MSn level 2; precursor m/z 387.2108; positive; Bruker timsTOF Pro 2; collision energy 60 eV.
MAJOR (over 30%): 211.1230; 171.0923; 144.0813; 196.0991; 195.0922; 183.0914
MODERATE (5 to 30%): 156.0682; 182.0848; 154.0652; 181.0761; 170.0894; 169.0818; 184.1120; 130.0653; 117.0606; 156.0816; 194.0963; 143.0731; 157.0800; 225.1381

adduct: [M+H]+
formula: C20H24F2N6
groups: tertiary amine, benzene ring, pyrazole
smiles: n1cnn(CC(F)F)c1CN1Cc2cnn(-c3ccccc3)c2CC(C)(C)C1
